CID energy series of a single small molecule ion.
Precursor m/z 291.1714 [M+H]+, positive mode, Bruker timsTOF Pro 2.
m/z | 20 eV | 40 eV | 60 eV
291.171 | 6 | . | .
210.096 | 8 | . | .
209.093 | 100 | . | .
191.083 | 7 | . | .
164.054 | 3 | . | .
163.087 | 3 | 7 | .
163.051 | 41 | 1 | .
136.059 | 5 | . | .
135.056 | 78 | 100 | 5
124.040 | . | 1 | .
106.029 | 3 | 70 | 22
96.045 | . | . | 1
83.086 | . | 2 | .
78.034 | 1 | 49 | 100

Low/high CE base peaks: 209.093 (C10H13N2O3+) / 78.034 (C5H4N+).
Fragmentation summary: 209.093 C10H13N2O3+, 163.051 C8H7N2O2+, 135.056 C7H7N2O+, 106.029 C6H4NO+, 78.034 C5H4N+
Write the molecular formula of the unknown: C16H22N2O3
Structure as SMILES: CCOC(=O)CN(C(=O)c1ccccn1)C1CCCCC1
Q: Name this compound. ethyl 2-[N-cyclohexyl-1-(pyridin-2-yl)formamido]acetate
